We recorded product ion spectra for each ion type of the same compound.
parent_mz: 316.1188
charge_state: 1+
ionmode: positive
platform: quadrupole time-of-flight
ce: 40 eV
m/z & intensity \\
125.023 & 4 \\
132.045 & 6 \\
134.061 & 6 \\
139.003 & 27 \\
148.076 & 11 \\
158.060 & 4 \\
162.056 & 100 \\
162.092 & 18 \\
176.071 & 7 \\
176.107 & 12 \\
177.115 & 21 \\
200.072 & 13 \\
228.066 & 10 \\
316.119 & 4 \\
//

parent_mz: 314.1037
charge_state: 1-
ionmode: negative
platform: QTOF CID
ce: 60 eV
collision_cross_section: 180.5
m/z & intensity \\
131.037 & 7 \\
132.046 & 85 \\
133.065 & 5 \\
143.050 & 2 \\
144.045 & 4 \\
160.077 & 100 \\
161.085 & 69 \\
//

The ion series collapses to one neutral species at 315.1115 from 316.1188 as [M+H]+, 315.1110 from 314.1037 as [M-H]-.
1. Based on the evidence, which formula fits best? C17H17NO5
2. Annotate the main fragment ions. from the [M-H]- precursor, 161.085 C10H11NO-, 160.077 C10H10NO-, 144.045 C9H6NO-, 133.065 C9H9O-, 132.046 C8H6NO-
3. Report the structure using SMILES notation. COc1ccc2c(c1)CCCCN2C(=O)c1cc(C(=O)O)co1
